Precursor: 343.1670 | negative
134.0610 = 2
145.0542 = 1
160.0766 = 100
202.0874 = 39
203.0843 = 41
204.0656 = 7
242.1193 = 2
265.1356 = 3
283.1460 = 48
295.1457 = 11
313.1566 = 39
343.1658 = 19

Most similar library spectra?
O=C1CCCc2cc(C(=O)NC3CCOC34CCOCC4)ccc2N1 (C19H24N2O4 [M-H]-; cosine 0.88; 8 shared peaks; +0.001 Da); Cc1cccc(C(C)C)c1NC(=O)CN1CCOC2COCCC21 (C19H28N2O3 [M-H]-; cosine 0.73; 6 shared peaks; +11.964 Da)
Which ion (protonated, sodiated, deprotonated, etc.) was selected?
[M-H]-
What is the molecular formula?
C19H24N2O4
Main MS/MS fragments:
313.1566 C18H21N2O3-; 295.1457 C18H19N2O2-; 283.1460 C17H19N2O2-; 203.0843 C11H11N2O2-; 202.0874 C12H12NO2-; 160.0766 C10H10NO-
Which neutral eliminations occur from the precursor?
CH2O (formaldehyde) to 313.1566
Name:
N-{1,8-dioxaspiro[4.5]decan-4-yl}-1-methyl-2-oxo-1,2,3,4-tetrahydroquinoline-6-carboxamide
Can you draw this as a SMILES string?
CN1C(=O)CCc2cc(C(=O)NC3CCOC34CCOCC4)ccc21
Which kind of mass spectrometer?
Bruker timsTOF Pro 2
Collision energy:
40 eV
Collision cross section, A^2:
191.3
